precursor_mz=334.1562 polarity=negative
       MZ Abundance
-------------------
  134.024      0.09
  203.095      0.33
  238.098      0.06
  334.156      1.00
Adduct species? [M-H]-. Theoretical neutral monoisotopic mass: 335.1634. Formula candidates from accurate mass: C20H21N3O2 (+0.3 ppm), C12H23ClFN7O (-0.6 ppm), C12H25N5O4S (+2.2 ppm), C15H21F4N3O (+4.2 ppm), C13H18FN9O (+4.9 ppm); 19 CHNOPSFCl formulas within 5 ppm. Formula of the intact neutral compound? C20H21N3O2. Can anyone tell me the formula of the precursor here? C20H20N3O2-. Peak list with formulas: 238.098 C14H12N3O-; 203.095 C12H13NO2-; 134.024 C7H4NO2-. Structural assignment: O=C(Nc1cccc(OCc2cn3ccccc3n2)c1)C1CCCC1. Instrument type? Orbitrap ID-X. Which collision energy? NCE 20.
